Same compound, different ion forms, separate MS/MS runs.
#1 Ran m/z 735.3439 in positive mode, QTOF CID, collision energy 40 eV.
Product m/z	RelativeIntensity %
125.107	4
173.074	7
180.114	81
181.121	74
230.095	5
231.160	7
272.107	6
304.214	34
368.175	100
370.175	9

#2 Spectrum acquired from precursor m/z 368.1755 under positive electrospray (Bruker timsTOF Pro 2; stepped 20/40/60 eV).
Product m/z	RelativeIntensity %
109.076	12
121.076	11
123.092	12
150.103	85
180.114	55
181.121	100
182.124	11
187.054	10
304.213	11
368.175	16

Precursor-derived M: 367.1683 from 735.3439 as [2M+H]+; 367.1682 from 368.1755 as [M+H]+.
Question: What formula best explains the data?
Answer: C16H25N5O3S
Question: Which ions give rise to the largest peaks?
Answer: from the [2M+H]+ precursor, 368.175 C16H26N5O3S+; 180.114 C9H14N3O+; 125.107 C7H13N2+
Question: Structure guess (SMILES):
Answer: CCn1cc(C2CN(S(=O)(=O)c3cn(CC(C)C)cn3)CCO2)cn1
